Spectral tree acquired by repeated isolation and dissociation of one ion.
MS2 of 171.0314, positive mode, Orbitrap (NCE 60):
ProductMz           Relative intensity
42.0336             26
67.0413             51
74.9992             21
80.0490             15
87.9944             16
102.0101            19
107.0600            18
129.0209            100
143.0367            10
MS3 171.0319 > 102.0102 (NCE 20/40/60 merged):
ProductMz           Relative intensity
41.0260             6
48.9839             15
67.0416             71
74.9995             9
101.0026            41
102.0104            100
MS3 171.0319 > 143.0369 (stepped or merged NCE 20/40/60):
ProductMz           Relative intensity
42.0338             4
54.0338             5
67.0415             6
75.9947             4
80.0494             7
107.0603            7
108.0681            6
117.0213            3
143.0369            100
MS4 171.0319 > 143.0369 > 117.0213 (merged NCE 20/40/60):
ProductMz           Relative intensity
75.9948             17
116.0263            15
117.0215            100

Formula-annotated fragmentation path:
C7H8ClN2O+ -(CO)-> C6H8ClN2+ -(C2H2)-> C4H6ClN2+
Question: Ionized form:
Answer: [M+H-H2O]+
Question: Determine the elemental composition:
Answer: C7H9ClN2O2
Question: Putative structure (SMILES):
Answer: Cn1cc(Cl)c(CCC(=O)O)n1
